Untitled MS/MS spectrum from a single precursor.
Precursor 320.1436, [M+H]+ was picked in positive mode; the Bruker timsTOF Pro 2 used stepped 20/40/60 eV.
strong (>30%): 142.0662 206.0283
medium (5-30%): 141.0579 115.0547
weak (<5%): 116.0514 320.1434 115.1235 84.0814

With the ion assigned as [M+H]+, the free molecule has mass 320.1436 - 1.0073 = 319.1363.
10 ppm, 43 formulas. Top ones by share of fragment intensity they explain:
C13H22FN3O3S -0.8 ppm, 97%
C11H16F3N7O -1.6 ppm, 100%
C14H15F2N7 +2.0 ppm, 100%
C16H21N3O2S +2.7 ppm, 100%
Fragment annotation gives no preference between C16H21N3O2S and C14H15F2N7; C16H21N3O2S is the formula (+2.7 ppm, RDBE 8).
Subformula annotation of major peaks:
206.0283 C10H8NO2S+, loss of C6H14N2
142.0662 C10H8N+, loss of C6H14N2O2S
141.0579 C10H7N+, loss of C6H15N2O2S
Formula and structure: C16H21N3O2S; c1ccc2cccnc2c1CS(=O)(=O)N1CCCC1CNC
